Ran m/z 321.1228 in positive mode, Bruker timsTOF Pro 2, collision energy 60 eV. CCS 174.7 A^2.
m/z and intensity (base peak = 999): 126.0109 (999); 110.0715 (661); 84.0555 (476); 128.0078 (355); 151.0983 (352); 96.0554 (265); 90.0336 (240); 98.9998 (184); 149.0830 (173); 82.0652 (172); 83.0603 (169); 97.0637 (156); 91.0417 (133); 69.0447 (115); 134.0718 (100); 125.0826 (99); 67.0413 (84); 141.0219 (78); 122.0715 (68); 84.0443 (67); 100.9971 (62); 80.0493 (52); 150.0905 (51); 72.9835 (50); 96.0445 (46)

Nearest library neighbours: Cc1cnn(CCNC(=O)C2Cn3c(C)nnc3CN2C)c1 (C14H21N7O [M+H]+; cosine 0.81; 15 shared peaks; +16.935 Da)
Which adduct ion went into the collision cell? [M+H]+
Which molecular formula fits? C14H17ClN6O
Canonical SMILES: Cc1nnc2n1CC(C(=O)NCc1ccc(Cl)cn1)N(C)C2
Substance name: N-[(5-chloropyridin-2-yl)methyl]-3,7-dimethyl-5H,6H,7H,8H-[1,2,4]triazolo[4,3-a]pyrazine-6-carboxamide
